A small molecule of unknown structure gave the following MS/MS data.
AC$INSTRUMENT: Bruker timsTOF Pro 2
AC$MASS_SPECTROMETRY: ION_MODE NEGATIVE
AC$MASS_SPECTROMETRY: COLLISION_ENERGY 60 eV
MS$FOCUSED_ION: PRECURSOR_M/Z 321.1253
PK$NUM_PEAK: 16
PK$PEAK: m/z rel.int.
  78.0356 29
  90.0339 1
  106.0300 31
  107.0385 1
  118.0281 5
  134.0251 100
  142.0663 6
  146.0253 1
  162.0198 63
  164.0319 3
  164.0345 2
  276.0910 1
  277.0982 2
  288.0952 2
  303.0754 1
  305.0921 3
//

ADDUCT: [M-H]-
PRECURSOR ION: C19H17N2O3-
FORMULA: C19H18N2O3
RDBE: 12
GROUPS: amide, alcohol, methoxy, benzene ring, pyridine
SMILES: COc1ccc(NC(=O)c2ccc3nc(C)ccc3c2)cc1CO
